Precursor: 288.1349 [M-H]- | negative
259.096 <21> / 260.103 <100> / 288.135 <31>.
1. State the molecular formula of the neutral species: C15H19N3O3
2. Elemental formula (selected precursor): C15H18N3O3-
3. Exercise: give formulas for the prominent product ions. 260.103 C13H14N3O3-; 259.096 C13H13N3O3-
4. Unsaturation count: 8
5. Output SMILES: CCOc1nc2ccc(C(=O)NCC3CCCO3)cc2[nH]1
6. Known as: 2-ethoxy-N-[(oxolan-2-yl)methyl]-1H-1,3-benzodiazole-5-carboxamide
7. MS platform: Orbitrap ID-X
8. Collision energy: NCE 30
